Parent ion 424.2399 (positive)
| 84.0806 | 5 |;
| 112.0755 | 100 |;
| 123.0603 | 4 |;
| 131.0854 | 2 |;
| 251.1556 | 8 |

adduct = [M+H]+
formula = C25H30FN3O2
smiles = Cc1ccc(CNC(=O)C2CCN(C(=O)NC3CC(c4ccccc4)C3)CC2)cc1F
instrument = Orbitrap ID-X
collision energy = 30% (normalized)
